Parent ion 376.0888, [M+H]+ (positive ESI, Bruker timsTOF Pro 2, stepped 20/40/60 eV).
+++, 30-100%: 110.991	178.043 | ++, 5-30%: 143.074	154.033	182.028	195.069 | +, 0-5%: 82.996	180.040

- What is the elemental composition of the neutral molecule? C18H18ClN3O2S
- What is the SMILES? CC(NC(=O)c1cccs1)C(=O)NCCc1c[nH]c2ccc(Cl)cc12
